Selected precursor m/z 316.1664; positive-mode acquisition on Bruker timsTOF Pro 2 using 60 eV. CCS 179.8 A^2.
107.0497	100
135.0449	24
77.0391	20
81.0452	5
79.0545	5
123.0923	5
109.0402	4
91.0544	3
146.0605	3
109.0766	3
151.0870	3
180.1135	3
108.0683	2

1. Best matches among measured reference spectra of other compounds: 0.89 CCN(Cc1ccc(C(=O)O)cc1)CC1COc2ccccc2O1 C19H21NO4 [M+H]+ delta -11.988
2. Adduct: [M+H]+
3. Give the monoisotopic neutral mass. 315.1583
4. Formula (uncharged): C17H21N3O3
5. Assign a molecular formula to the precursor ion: C17H22N3O3+
6. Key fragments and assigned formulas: 135.0449 C8H7O2+; 123.0923 C7H11N2+; 109.0402 C5H5N2O+; 107.0497 C7H7O+; 91.0544 C7H7+; 81.0452 C4H5N2+; 79.0545 C6H7+; 77.0391 C6H5+
7. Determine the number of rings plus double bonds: 9
8. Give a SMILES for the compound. CC(C)c1cc(C(=O)N(C)Cc2ccc(C(=O)O)cc2)n(C)n1
